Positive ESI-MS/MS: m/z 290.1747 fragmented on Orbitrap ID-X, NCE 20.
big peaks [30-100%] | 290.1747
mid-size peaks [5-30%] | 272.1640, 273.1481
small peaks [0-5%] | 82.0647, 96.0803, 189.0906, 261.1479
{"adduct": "[M+H]+", "formula": "C17H23NO3", "smiles": "C1(CC2Cc3cc(OC)c(OC)cc3C2=O)CCNCC1"}
